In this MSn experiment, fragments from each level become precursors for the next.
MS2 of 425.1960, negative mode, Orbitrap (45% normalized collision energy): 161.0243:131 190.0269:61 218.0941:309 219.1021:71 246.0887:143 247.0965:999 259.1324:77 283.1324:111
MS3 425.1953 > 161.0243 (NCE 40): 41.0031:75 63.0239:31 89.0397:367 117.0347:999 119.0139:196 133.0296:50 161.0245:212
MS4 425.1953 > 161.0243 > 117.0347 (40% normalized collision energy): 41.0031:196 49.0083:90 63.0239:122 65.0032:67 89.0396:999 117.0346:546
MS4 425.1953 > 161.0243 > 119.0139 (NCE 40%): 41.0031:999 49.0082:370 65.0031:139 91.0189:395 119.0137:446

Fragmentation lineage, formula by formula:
C25H29O6- -(C16H24O3)-> C9H5O3- -(CO2)-> C8H5O-
C25H29O6- -(C16H24O3)-> C9H5O3- -(C2H2O)-> C7H3O2-
Q: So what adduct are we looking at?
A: [M-H]-
Q: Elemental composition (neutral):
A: C25H30O6
Q: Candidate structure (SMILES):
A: CCCCCc1cc2cc(O)cc(Oc3c(O)cc(O)cc3CCCCC)c2c(=O)o1
